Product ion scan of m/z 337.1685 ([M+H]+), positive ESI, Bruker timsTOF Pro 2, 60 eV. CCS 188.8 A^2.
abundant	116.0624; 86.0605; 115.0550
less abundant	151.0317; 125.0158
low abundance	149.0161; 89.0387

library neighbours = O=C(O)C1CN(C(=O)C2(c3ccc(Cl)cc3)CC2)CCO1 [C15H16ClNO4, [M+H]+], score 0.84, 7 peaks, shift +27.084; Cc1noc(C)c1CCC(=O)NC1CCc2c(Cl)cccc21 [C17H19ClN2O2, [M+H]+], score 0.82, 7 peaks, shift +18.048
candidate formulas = C15H28O6S (+1.7 ppm), C18H25ClN2O2 (+2.3 ppm), C16H30ClO3P (-2.6 ppm), C17H30Cl2O2 (-3.2 ppm), C16H24ClF3N2 (+9.6 ppm); 45 CHNOPSFCl formulas within 10 ppm
formula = C18H25ClN2O2
rdbe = 7
groups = amide; benzene ring; aryl chloride
smiles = CC(C)(C)C(=O)NCCCC(=O)NC1CC1c1ccccc1Cl
